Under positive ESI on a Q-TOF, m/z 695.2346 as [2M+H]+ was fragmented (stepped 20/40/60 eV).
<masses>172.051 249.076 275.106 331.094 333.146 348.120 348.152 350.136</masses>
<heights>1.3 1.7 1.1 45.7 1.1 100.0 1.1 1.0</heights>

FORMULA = C17H13N7O2
FRAGMENTS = 348.120 C17H14N7O2+, 331.094 C17H11N6O2+
SMILES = NC(=O)c1n[nH]c2ccc(NC(=O)c3ccc(-n4cnnc4)cc3)cc12
